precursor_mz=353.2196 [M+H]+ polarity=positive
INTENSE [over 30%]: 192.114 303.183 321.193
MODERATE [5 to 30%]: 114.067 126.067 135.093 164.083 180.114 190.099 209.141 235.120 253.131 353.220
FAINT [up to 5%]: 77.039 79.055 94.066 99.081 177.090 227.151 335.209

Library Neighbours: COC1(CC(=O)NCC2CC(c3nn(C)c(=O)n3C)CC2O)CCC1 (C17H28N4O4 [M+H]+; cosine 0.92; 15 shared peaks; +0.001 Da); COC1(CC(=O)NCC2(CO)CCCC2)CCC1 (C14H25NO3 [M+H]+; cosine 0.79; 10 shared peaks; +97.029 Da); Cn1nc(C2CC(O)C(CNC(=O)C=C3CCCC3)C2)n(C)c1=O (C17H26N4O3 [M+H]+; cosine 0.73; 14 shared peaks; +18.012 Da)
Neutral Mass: 352.2111
Formula: C17H28N4O4
Neutral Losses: CH4O (methanol) to 321.193
Groups: amide, alcohol, methoxy
Smiles: COCC1(CC(=O)NCC2CC(c3nn(C)c(=O)n3C)CC2O)CC1
Instrument: Bruker timsTOF Pro 2
Collision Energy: 20/40/60 eV combined
Ccs: 195.1
